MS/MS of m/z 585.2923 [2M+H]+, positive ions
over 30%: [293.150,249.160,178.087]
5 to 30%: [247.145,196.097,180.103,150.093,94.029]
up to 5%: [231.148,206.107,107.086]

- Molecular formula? C15H20N2O4
- Putative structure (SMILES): CC(C)Cc1cc(C(=O)N2CCCC2C(=O)O)cc(O)n1
- MS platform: Bruker timsTOF Pro 2
- CE: 60 eV
- Collision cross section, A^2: 244.1
